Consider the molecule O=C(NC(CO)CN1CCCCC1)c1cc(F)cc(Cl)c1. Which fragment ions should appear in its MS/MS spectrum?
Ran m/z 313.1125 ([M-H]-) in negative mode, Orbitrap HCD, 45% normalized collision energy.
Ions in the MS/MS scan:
mz = [41.9981, 53.0028, 70.0293, 98.0243, 128.9907, 171.0015, 198.0119, 226.0072]
int = [100, 15, 33, 64, 73, 8, 42, 16]
